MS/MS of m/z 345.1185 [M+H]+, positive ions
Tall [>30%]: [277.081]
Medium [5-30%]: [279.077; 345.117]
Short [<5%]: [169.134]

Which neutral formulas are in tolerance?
C17H17FN4OS (+1.5 ppm), C10H22Cl2N6O3 (-5.3 ppm), C14H23F3O2S2 (+6.0 ppm); 80 CHNOPSFCl formulas within 10 ppm
Deduce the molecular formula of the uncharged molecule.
C17H17FN4OS
Which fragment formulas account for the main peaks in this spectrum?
277.081 C14H14FN2OS+
Proposed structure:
Cc1nc(Cc2ccc(F)cc2)sc1C(=O)NCCn1ccnc1
Which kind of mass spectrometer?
Bruker timsTOF Pro 2
Energy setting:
20 eV
Collision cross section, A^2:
189.4
